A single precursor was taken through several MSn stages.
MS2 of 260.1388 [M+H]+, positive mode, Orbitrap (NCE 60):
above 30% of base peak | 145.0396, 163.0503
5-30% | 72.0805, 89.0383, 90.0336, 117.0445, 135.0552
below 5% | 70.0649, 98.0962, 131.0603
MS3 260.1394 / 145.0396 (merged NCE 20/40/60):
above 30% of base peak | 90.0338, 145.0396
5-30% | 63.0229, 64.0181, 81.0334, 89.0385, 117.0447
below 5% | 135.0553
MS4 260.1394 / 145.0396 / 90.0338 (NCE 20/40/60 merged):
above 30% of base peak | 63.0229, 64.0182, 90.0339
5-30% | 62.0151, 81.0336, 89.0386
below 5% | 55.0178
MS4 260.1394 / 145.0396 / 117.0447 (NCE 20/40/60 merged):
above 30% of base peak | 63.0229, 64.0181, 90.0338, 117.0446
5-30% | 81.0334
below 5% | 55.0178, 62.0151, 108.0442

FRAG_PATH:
C14H18N3O2+, minus C6H13NO gives C8H5N2O+, minus C2HNO gives C6H4N+
C14H18N3O2+, minus C6H13NO gives C8H5N2O+, minus CO gives C7H5N2+
formula	C14H17N3O2
smiles	CC1CN(C(=O)c2n[nH]c3ccccc23)CCCO1
